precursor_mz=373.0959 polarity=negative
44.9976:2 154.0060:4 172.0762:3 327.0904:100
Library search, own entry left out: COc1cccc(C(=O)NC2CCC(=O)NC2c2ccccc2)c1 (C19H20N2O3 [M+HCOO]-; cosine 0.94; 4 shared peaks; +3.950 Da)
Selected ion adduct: [M+HCOO]-
MolecularFormula: C18H17ClN2O2
Losses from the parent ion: CH2O2 (formic acid from the adduct) to 327.0904
Best-matching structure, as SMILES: O=C(NC(CO)Cc1c[nH]c2ccccc12)c1ccc(Cl)cc1
Instrument: Orbitrap ID-X
CE: NCE 20%
